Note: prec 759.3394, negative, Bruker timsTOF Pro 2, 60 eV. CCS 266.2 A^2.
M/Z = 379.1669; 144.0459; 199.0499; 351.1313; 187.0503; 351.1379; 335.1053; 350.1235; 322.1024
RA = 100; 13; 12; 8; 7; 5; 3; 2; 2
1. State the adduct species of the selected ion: [2M-H]-
2. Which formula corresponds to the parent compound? C22H24N2O4
3. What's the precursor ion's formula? C44H47N4O8-
4. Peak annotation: 379.1669 C22H23N2O4-, 199.0499 C11H7N2O2-, 187.0503 C10H7N2O2-, 144.0459 C9H6NO-
5. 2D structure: CCOc1ccc(CCNC(=O)c2c[nH]c(=O)c3ccccc23)cc1OCC
